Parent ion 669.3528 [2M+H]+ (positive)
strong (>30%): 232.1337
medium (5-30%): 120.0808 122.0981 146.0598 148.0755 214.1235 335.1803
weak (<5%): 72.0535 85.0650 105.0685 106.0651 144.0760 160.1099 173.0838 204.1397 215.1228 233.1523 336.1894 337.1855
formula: C18H26N2O2S
smiles: Cc1ccc(CN2CCSCC2)cc1NC(=O)CC1CCCO1
instrument: Bruker timsTOF Pro 2
collision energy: 60 eV
ccs: 249.8
